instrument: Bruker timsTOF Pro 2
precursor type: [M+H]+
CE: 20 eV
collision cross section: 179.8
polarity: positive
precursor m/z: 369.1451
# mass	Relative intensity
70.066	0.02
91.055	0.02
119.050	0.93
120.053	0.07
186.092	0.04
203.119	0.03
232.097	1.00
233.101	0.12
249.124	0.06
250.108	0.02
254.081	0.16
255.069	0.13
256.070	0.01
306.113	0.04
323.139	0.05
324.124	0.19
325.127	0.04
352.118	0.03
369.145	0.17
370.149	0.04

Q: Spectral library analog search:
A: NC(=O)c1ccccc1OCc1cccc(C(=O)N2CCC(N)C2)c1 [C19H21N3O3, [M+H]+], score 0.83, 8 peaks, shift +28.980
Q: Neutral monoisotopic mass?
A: 368.1372
Q: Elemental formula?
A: C20H20N2O5
Q: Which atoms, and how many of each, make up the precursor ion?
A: C20H21N2O5+
Q: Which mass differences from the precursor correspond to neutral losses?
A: CH3NO (formamide (or NH3 + CO)) to 324.124
Q: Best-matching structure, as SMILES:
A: NC(=O)c1ccccc1OCc1cccc(C(=O)N2CCCC2C(=O)O)c1
